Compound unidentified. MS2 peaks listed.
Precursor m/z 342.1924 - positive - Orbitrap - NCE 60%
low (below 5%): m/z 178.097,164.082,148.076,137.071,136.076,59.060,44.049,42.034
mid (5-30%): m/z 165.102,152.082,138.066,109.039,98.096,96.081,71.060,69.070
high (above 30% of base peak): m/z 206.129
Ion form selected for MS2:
[M+H]+
So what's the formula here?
C18H23N5O2
Elucidated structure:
Cn1cnc(N2CCC(COc3cc(C4CC4)ncn3)CC2)cc1=O
